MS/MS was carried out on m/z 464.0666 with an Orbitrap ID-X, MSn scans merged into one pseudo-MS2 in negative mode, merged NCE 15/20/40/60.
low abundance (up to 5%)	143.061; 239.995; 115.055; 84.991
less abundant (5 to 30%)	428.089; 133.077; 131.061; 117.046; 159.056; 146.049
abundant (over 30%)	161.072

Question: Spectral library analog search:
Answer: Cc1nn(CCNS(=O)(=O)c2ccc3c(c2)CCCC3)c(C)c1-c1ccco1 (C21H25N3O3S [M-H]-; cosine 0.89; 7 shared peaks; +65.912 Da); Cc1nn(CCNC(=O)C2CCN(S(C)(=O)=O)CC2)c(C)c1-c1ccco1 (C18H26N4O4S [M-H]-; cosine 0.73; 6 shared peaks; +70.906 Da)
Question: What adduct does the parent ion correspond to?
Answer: [M+Cl]-
Question: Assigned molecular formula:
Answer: C18H18F3N3O4S
Question: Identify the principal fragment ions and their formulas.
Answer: 428.089 C18H17F3N3O4S-, 161.072 C9H9N2O-, 133.077 C8H9N2-
Question: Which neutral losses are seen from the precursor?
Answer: ClH (hydrogen chloride) to 428.089
Question: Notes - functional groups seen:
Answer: sulfonamide; benzene ring; furan; pyrazole; trifluoromethyl
Question: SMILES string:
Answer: Cc1nn(CCNS(=O)(=O)c2ccc(OC(F)(F)F)cc2)c(C)c1-c1ccco1
